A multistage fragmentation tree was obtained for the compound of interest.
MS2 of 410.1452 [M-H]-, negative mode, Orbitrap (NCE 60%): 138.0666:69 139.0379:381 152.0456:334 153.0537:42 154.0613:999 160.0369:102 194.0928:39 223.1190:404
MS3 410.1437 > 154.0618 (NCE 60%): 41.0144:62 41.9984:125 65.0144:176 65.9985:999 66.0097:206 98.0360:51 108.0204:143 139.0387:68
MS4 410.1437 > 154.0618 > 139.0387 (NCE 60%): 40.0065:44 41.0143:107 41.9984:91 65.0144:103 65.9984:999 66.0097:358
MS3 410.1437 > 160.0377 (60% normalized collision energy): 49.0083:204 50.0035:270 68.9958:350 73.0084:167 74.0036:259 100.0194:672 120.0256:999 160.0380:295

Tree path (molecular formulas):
C18H19F3N5O3- -(C12H11F3N2O)-> C6H8N3O2- -(CH3)-> C5H5N3O2-
C18H19F3N5O3- -(C11H14N4O3)-> C7H5F3N-
FORMULA: C18H20F3N5O3
SMILES: COc1cc(N2CCN(C(=O)Nc3cccc(C(F)(F)F)c3)CC2)nc(OC)n1
